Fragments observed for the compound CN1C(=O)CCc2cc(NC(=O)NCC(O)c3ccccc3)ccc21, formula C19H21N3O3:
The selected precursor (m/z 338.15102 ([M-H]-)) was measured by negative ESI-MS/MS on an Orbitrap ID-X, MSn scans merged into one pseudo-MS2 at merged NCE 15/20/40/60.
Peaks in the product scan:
S [over 30%]: 41.99833,134.06112,162.05577
M [5 to 30%]: 160.06380,175.08755
W [up to 5%]: 338.15070
